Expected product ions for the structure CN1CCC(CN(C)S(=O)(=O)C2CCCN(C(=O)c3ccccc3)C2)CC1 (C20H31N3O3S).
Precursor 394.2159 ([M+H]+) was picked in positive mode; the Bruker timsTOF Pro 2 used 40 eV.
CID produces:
**STRONG (30-100%)** 188.1078 [C12H14NO+] / 112.1125 [C7H14N+] / 105.0339 [C7H5O+]
**MEDIUM (5-30%)** 394.2157 [C20H32N3O3S+] / 77.0389 [C6H5+]
**WEAK (0-5%)** 110.0968 [C7H12N+]
Ion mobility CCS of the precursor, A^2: 183.3
